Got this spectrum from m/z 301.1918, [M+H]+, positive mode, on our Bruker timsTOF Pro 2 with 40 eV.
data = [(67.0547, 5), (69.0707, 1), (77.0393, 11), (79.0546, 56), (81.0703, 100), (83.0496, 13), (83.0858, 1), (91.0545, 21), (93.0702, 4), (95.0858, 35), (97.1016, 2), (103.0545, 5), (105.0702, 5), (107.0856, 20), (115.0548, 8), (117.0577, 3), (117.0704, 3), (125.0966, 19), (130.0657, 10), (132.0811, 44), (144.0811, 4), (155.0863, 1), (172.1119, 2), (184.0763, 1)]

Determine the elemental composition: C18H24N2O2. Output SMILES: NC1c2ccccc2CC1NC(=O)C1(C2CC2)CCOCC1.
